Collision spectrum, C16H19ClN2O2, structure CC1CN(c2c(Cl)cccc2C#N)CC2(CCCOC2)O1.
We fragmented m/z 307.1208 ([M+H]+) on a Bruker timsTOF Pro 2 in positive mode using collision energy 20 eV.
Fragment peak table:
97.065 5
165.022 16
178.042 5
193.053 19
211.064 4
223.064 100
307.122 5
Ion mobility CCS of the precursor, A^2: 167.1
